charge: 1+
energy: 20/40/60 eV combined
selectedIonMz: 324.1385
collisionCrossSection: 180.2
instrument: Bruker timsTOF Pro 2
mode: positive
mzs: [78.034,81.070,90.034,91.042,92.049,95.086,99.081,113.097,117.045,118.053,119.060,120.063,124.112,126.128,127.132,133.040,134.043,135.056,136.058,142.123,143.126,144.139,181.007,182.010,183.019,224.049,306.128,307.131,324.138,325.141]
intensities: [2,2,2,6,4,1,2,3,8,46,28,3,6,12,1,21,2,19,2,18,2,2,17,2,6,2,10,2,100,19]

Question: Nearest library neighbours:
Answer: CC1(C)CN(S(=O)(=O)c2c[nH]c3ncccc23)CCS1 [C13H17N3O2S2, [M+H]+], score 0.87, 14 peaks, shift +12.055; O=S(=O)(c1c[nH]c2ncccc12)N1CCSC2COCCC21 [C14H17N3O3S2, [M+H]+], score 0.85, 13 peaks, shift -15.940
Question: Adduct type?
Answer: [M+H]+
Question: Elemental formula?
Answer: C15H21N3O3S
Question: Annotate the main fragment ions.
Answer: 181.007 C7H5N2O2S+; 142.123 C8H16NO+; 126.128 C8H16N+; 119.060 C7H7N2+; 118.053 C7H6N2+
Question: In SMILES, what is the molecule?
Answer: CC1(C)CC(O)CCN(S(=O)(=O)c2c[nH]c3ncccc23)C1
